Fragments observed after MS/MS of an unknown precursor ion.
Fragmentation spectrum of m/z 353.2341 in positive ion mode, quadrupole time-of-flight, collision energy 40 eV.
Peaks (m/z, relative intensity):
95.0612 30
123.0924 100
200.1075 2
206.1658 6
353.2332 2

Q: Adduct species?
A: [M+H]+
Q: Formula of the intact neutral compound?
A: C21H28N4O
Q: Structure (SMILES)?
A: CCn1cc(CCN2CCC(c3c[nH]c4ccc(OC)cc34)CC2)cn1
